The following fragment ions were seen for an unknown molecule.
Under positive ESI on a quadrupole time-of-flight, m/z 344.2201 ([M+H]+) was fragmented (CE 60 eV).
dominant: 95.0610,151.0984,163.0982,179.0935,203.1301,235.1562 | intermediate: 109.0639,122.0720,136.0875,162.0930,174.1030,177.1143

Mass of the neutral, [M+H]+ basis: 344.2201 - 1.0073 = 343.2128 Da
Got 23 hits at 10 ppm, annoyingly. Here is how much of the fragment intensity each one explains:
C19H28F3NO +1.5 ppm, 92%
C17H25N7O +2.2 ppm, 100%
C21H29NO3 -5.6 ppm, 92%
C16H29N3O5 +6.1 ppm, 91%
C17H25N7O accounts for m/z 95.0610 as C5H7N2+, something the runner-up C21H29NO3 cannot do.
Most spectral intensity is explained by C17H25N7O; it sits at +2.2 ppm with RDBE 9.
Sub-formulas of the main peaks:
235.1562 C12H19N4O+, loss of C5H7N3
203.1301 C11H15N4+, loss of C6H11N3O
179.0935 C8H11N4O+, loss of C9H15N3
163.0982 C8H11N4+, loss of C9H15N3O
151.0984 C7H11N4+, loss of C10H15N3O
136.0875 C7H10N3+, loss of C10H16N4O
95.0610 C5H7N2+, loss of C12H19N5O
Product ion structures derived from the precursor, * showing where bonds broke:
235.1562 *CC1CC(OC)CN1c1cc(N(C)C)ncn1
203.1301 *CC1CC(*)CN1c1cc(N(C)C)ncn1
151.0984 *CN(*)c1cc(N(C)C)ncn1
136.0875 *C(*)CNc1nccc(C)n1
Structure: COC1CC(CNc2nccc(C)n2)N(c2cc(N(C)C)ncn2)C1 (C17H25N7O).
